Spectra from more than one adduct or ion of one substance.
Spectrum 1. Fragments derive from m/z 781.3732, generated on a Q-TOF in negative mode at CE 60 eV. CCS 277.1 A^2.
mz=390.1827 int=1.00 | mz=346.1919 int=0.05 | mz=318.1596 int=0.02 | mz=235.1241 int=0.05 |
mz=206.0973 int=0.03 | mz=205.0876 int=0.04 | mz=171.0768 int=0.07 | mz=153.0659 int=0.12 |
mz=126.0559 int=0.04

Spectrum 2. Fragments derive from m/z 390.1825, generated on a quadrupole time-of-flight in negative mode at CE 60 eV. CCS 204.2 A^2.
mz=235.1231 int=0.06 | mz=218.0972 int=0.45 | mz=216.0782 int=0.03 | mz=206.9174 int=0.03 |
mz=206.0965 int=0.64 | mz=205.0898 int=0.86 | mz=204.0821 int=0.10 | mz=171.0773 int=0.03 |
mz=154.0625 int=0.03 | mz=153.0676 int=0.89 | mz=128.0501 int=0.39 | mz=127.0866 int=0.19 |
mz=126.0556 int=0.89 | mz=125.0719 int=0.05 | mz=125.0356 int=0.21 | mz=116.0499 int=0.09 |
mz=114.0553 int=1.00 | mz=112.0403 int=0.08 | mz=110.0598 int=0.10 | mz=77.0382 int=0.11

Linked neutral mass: 391.1902 from 781.3732 as [2M-H]-, 391.1898 from 390.1825 as [M-H]-
1. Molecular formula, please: C23H25N3O3
2. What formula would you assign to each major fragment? from the [M-H]- precursor, 206.0965 C15H12N-, 205.0898 C15H11N-, 153.0676 C7H9N2O2-, 126.0556 C6H8NO2-, 114.0553 C5H8NO2-
3. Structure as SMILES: O=C(CN1CCCC1C(=O)O)NCC(c1ccccc1)c1c[nH]c2ccccc12
